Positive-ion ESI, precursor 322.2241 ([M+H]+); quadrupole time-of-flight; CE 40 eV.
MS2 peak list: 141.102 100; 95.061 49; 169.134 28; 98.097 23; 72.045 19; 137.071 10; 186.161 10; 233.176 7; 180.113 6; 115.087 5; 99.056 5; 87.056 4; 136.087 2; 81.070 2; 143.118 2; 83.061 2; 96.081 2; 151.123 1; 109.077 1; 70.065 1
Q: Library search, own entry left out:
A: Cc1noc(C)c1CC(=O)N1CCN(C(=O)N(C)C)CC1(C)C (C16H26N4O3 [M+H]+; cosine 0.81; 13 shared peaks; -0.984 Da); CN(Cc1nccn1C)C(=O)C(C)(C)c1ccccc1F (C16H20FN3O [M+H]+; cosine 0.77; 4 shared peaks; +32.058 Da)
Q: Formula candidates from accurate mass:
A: C16H27N5O2 (+1.1 ppm), C16H35NOS2 (+2.5 ppm), C11H28ClN9 (+3.7 ppm), C15H32ClN3O2 (-4.6 ppm), C14H26F3N5 (+8.7 ppm); 10 CHNOPSFCl formulas within 10 ppm
Q: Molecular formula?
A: C16H27N5O2
Q: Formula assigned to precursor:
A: C16H28N5O2+
Q: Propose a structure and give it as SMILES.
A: CN(C)C(=O)N1CCN(C(=O)CCc2cnn(C)c2)C(C)(C)C1
